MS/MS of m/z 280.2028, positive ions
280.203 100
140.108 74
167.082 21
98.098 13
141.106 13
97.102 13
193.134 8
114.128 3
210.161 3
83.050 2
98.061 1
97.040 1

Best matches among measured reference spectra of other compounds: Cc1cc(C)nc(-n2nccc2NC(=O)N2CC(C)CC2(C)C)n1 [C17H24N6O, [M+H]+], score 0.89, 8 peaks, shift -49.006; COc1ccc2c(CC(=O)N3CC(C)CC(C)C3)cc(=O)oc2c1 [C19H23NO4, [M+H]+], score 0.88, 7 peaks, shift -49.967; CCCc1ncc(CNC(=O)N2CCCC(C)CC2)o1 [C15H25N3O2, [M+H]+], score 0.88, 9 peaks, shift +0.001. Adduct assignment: [M+H]+. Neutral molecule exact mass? 279.1947. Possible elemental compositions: C12H26FN3O3 (-1.1 ppm), C15H25N3O2 (+3.0 ppm), C10H26ClN7 (+6.1 ppm); 9 CHNOPSFCl formulas within 10 ppm. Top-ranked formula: C15H25N3O2. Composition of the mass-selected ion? C15H26N3O2+. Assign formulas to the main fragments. 167.082 C8H11N2O2+; 140.108 C8H14NO+; 114.128 C7H16N+; 98.098 C6H12N+; 97.102 C7H13+. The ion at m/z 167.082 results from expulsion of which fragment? C7H15N. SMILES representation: CCCc1ncc(CNC(=O)N2CC(C)CC2(C)C)o1. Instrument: Bruker timsTOF Pro 2. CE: 20 eV. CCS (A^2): 173.5.
